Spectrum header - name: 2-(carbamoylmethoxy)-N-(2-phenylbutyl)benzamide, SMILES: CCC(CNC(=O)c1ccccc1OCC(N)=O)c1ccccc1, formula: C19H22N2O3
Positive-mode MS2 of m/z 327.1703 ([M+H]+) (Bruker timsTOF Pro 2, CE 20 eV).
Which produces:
Intense [above 30% of base peak]: 121.029 [C7H5O2+], 150.056 [C8H8NO2+], 178.050 [C9H8NO3+], 282.149 [C18H20NO2+], 327.171 [C19H23N2O3+]
Moderate [5-30%]: 91.054 [C7H7+], 133.102 [C10H13+], 150.129 [C10H16N+], 310.144 [C19H20NO3+]
Faint [below 5%]: 162.129 [C11H16N+], 177.066 [C9H9N2O2+], 309.158 [C19H21N2O2+]
CCS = 179.2
